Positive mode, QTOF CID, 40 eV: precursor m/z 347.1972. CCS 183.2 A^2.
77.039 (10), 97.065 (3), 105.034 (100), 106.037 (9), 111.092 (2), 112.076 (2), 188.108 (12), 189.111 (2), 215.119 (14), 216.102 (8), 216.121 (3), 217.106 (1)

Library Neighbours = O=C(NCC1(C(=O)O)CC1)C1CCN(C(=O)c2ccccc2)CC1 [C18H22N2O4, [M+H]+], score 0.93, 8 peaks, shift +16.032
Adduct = [M+H]+
Neutral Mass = 346.1893
Formula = C19H26N2O4
Smiles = O=C(NC1(CO)CCOCC1)C1CCCN(C(=O)c2ccccc2)C1
